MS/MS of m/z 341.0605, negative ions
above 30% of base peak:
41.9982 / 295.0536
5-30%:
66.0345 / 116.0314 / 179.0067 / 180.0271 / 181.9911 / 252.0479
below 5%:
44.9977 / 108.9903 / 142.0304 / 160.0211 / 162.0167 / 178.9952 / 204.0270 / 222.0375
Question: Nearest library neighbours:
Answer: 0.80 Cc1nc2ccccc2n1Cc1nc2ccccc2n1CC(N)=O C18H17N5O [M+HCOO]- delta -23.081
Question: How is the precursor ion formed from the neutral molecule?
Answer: [M+HCOO]-
Question: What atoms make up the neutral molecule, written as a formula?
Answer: C10H11F3N2O5
Question: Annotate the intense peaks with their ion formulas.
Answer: 295.0536 C10H10F3N2O5-; 252.0479 C9H9F3NO4-; 179.0067 C8HF2N2O-; 41.9982 CNO-
Question: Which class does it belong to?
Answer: Nucleosides, nucleotides, and analogues > Pyrimidine nucleosides > Pyrimidine 2-deoxyribonucleosides
Question: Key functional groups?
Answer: alcohol; pyrimidine; trifluoromethyl
Question: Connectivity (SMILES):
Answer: O=c1[nH]c(=O)n(C2CC(O)C(CO)O2)cc1C(F)(F)F
Question: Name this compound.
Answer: Trifluridine
Question: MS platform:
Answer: Orbitrap ID-X, MSn scans merged into one pseudo-MS2
Question: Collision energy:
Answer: merged NCE 15/20/40/60
